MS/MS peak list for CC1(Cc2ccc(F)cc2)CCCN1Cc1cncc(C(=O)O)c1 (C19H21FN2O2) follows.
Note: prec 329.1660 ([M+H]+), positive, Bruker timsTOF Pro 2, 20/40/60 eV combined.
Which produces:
strong (>30%): 109.046 329.166
medium (5-30%): 108.045 123.062 135.061 136.040 153.066 177.107
weak (<5%): 83.029 103.055 193.133
CCS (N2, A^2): 173.7
